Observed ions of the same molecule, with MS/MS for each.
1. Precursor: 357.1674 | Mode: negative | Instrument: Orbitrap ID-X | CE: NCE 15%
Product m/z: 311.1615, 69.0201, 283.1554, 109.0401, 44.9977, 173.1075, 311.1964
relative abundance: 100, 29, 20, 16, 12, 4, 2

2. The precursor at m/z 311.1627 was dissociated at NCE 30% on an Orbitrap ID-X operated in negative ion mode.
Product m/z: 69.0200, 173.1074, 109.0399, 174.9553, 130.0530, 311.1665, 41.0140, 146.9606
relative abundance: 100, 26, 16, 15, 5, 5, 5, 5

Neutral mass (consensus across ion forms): 312.1692 from 357.1674 as [M+HCOO]-; 312.1700 from 311.1627 as [M-H]-
Formula	C16H20N6O
Fragments	from the [M+HCOO]- precursor, 311.1615 C16H19N6O-, 173.1075 C11H13N2-, 69.0201 CHN4-
Smiles	N(C(=O)CCCn1cnnn1)c1cccc2c1ccn2C(C)C
